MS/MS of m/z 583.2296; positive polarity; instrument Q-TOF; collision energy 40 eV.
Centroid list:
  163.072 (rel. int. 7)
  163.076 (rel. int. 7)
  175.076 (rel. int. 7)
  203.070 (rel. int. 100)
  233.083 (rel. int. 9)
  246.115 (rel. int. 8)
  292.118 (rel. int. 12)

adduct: [2M+H]+
neutral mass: 291.1107
precursor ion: C30H35N2O10+
fragments: 292.118 C15H18NO5+, 246.115 C14H16NO3+, 203.070 C12H11O3+, 175.076 C11H11O2+, 163.076 C10H11O2+
formula: C15H17NO5
rdbe: 8
smiles: CC(NC(=O)C1CC1c1ccc2c(c1)OCCO2)C(=O)O
